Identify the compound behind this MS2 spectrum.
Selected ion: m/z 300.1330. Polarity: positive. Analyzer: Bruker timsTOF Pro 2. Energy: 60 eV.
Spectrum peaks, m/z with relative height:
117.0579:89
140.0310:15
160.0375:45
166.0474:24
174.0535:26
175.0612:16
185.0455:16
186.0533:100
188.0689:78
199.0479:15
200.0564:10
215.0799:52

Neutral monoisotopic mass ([M+H]+): 300.1330 - 1.0073 = 299.1257 Da
Considering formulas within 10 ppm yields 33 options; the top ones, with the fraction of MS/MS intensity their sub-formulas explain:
C14H16F3N3O +3.9 ppm, 100%
C12H13N9O +4.7 ppm, 97%
C11H17N5O5 +9.2 ppm, 95%
C14H16F3N3O (+3.9 ppm, RDBE 7) gives the best fit to the product ions.
Fragment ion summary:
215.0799 C10H10F3N2+, loss of C4H7NO
188.0689 C9H9F3N+, loss of C5H8N2O
186.0533 C9H7F3N+, loss of C5H10N2O
174.0535 C8H7F3N+, loss of C6H10N2O
160.0375 C7H5F3N+, loss of C7H12N2O
Pretty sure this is C1CN(CC(=O)NCC=C)Cc2cc(C(F)(F)F)cnc21 - formula checks out as C14H16F3N3O.
